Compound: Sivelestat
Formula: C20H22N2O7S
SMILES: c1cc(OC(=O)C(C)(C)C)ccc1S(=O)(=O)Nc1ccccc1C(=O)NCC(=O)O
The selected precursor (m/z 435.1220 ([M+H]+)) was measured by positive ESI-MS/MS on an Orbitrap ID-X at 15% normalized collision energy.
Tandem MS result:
mz=360.090 int=100 <C18H18NO5S+>; mz=177.066 int=38 <C9H9N2O2+>; mz=57.070 int=32 <C4H9+>; mz=276.033 int=8 <C13H10NO4S+>; mz=435.122 int=8 <C20H23N2O7S+>; mz=120.044 int=4 <C7H6NO+>; mz=194.069 int=4 <C9H10N2O3+>; mz=389.116 int=3 <C19H21N2O5S+>.
